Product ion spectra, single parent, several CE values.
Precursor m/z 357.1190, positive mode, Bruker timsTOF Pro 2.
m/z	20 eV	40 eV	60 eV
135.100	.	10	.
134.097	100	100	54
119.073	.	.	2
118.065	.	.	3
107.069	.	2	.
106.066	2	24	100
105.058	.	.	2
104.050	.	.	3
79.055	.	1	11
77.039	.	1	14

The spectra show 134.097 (C9H12N+) as the strongest signal at low energy, with 106.066 (C7H8N+) taking its place at high energy.
adduct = [M+H]+
fragments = 134.097 C9H12N+; 106.066 C7H8N+; 79.055 C6H7+; 77.039 C6H5+
formula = C18H17FN4OS
smiles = CCN(Cc1nnc(C(=O)Nc2ccc(F)cc2)s1)c1ccccc1
name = 5-{[ethyl(phenyl)amino]methyl}-N-(4-fluorophenyl)-1,3,4-thiadiazole-2-carboxamide
